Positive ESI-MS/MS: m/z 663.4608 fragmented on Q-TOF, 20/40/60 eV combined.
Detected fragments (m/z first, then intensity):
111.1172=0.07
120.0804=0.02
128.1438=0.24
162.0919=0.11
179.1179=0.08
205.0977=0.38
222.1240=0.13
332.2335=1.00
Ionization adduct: [2M+H]+
Monoisotopic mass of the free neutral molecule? 331.2260
What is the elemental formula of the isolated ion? C38H59N6O4+
Can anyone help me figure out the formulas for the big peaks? 332.2335 C19H30N3O2+; 222.1240 C11H16N3O2+; 205.0977 C11H13N2O2+; 162.0919 C10H12NO+; 128.1438 C8H18N+
What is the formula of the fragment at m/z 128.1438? C8H18N+
Assigned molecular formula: C19H29N3O2
Rings/DBs: 7
What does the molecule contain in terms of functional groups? amide; urea; benzene ring
Proposed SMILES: CC(=O)Nc1ccc(CCNC(=O)NC2CC(C)CC(C)C2)cc1
